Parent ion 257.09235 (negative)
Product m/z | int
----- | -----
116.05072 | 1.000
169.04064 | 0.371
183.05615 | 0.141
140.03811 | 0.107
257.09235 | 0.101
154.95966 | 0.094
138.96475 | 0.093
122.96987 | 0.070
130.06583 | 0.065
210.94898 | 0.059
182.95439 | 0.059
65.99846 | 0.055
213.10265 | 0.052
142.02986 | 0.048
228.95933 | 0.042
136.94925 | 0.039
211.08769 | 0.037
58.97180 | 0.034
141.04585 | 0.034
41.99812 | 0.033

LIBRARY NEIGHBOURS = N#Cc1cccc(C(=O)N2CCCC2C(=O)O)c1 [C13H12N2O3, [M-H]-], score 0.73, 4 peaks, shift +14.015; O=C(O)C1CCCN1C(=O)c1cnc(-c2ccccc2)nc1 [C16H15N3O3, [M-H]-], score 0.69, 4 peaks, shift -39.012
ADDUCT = [M-H]-
NEUTRAL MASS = 258.1004
CANDIDATE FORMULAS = C11H18ClF3O (-0.8 ppm), C7H11FN8O2 (+2.8 ppm), C14H14N2O3 (-3.2 ppm), C14H17ClF2 (+3.6 ppm), C7H19FN4OS2 (+4.6 ppm); 11 CHNOPSFCl formulas within 5 ppm
FORMULA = C14H14N2O3
RDBE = 9
GROUPS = carboxylic acid; amide; benzene ring; indole
SMILES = Cn1cc(C(=O)NC2(C(=O)O)CC2)c2ccccc21
INSTRUMENT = Orbitrap ID-X, MSn scans merged into one pseudo-MS2
COLLISION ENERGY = NCE 20/30/40/60 merged
